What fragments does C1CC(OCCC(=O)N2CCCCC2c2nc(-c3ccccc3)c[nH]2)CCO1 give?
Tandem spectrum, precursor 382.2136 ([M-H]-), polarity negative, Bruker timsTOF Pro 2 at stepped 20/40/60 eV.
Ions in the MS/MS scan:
strong (>30%): 209.1088 [C14H13N2-] 226.1352 [C14H16N3-] 280.1459 [C17H18N3O-] 382.2144 [C22H28N3O3-]
medium (5-30%): 70.0297 [C3H4NO-]
Ion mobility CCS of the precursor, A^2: 194.6
